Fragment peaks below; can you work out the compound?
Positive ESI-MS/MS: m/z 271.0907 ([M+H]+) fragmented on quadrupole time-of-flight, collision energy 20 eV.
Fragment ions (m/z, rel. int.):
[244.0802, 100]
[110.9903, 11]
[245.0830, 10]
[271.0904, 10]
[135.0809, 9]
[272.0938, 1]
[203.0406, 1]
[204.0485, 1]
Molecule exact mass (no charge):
270.0827
What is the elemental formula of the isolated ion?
C15H15N2OS+
What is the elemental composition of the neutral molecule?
C15H14N2OS
Can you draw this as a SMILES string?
CC(C)(C#N)c1ccc(NC(=O)c2cccs2)cc1
